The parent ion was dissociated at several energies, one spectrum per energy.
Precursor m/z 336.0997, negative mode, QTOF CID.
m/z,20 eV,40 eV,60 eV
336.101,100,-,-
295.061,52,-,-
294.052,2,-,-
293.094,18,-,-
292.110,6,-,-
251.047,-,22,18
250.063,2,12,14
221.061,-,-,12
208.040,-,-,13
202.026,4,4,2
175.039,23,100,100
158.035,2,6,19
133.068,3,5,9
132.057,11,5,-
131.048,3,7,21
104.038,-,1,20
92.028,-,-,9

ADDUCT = [M-H]-
FRAGMENTS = 295.061 C15H9N3O4-, 250.063 C14H8N3O2-, 208.040 C13H6NO2-, 158.035 C8H4N3O-, 132.057 C7H6N3-
FORMULA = C18H15N3O4
SMILES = C=CCOc1ccc(C(=O)Nc2cccc(-c3noc(=O)[nH]3)c2)cc1
NAME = N-[3-(5-oxo-4,5-dihydro-1,2,4-oxadiazol-3-yl)phenyl]-4-(prop-2-en-1-yloxy)benzamide
